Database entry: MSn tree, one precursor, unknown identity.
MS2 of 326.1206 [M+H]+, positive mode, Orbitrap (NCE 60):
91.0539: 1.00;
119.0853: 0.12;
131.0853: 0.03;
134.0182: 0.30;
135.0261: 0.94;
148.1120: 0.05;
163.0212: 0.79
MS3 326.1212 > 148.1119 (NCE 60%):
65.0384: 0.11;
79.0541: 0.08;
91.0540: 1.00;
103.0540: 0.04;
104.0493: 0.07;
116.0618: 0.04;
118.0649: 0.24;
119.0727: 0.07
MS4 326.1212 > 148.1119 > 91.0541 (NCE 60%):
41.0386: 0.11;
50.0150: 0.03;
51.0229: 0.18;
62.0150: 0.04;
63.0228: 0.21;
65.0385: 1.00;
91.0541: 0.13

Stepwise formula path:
C19H20NO2S+ -(C9H6O2S)-> C10H14N+ -(C3H7N)-> C7H7+
Formula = C19H19NO2S
Smiles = CCC(C(=O)NCc1cc(-c2ccoc2)cs1)c1ccccc1
